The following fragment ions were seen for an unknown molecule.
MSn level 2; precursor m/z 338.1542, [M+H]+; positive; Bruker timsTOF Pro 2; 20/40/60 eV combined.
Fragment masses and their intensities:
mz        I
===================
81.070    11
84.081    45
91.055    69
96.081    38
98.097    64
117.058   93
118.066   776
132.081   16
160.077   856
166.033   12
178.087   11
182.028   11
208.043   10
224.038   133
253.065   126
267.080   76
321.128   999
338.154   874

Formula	C16H23N3O3S
Smiles	CC(=O)N1CCc2ccc(S(=O)(=O)N3CCCCC3CN)cc21
Name	1-(6-{[2-(aminomethyl)piperidin-1-yl]sulfonyl}-2,3-dihydro-1H-indol-1-yl)ethan-1-one
